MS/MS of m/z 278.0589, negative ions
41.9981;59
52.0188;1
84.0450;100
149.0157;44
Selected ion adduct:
[M-H]-
State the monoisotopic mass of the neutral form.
279.0662
From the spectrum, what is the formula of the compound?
C14H14ClNO3
Major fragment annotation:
149.0157 C9H6Cl-; 84.0450 C4H6NO-; 41.9981 CNO-
The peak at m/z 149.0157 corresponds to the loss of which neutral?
C5H7NO3
Functional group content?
carboxylic acid, amide, benzene ring, aryl chloride
Putative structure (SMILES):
C1(C(=O)O)CC1C(=O)NC1CCc2c(Cl)cccc21
MS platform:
Orbitrap ID-X
Energy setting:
60% (normalized)
